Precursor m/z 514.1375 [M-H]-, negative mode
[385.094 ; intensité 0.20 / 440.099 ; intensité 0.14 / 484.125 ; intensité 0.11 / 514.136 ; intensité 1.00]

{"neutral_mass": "515.1450", "formula": "C21H24F3N5O5S", "groups": "amide; alcohol; thiophene; pyrazole; pyrimidine; trifluoromethyl", "smiles": "Cc1[nH]nc(C(F)(F)F)c1Cc1sc2c(c1C(=O)N1CC(C)(O)CO1)c(=O)n(C)c(=O)n2C(C)C", "instrument": "Orbitrap ID-X", "collision_energy": "NCE 20%"}
